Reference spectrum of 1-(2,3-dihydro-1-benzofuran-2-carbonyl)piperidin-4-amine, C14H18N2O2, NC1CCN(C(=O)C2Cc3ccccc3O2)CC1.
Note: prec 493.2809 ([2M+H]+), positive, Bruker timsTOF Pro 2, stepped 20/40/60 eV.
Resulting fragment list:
84.081 (16), 91.054 (2), 119.049 (18), 176.072 (4), 230.119 (29), 247.145 (100)
